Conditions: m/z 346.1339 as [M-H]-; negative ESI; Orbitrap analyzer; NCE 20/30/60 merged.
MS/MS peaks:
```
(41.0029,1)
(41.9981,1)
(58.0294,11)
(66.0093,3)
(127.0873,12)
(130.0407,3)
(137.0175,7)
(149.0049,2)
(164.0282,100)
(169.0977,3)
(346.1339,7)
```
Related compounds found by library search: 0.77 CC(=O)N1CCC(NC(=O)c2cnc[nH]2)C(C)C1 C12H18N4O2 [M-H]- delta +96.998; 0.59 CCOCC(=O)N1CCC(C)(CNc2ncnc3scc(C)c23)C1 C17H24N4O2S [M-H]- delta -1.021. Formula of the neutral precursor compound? C16H21N5O2S. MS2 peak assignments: 169.0977 C8H13N2O2-; 164.0282 C7H6N3S-; 137.0175 C6H5N2S-; 127.0873 C6H11N2O-; 58.0294 C2H4NO-. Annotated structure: C(C)(=O)N1CCN(C(=O)CCNc2ncnc3scc(C)c23)CC1.
